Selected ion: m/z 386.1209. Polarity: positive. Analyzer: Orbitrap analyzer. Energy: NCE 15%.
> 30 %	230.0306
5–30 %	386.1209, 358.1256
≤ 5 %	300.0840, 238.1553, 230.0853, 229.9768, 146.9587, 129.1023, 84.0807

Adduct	[M+H]+
Candidate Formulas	C14H23ClF2N3O3P (+0.7 ppm), C14H24ClNO9 (-0.9 ppm), C16H23N3O4S2 (+1.6 ppm), C12H22F2N5O3PS (-3.3 ppm), C15H20ClN5O5 (-4.3 ppm); 61 CHNOPSFCl formulas within 5 ppm
Formula	C16H23N3O4S2
Precursor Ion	C16H24N3O4S2+
Fragments	358.1256 C15H24N3O3S2+, 230.0306 C9H12NO2S2+
Smiles	CC1(C)C(=O)NCCN1C(=O)C1CCCCN1S(=O)(=O)c1cccs1
